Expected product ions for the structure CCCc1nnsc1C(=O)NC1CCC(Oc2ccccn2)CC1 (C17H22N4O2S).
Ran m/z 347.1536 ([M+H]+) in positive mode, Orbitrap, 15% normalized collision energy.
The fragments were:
67.0541 29 C5H7+
81.0697 192 C6H9+
96.0443 403 C5H6NO+
96.0806 26 C6H10N+
98.0963 33 C6H12N+
101.0418 166
124.0756 23 C7H10NO+
127.0211 29
144.0477 77
224.1104 355
252.1165 999 C12H18N3OS+
